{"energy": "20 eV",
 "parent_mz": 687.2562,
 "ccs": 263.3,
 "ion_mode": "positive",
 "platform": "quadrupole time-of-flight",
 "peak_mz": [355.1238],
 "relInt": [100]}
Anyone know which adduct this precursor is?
[2M+Na]+
Molecular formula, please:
C18H18F2N2O2
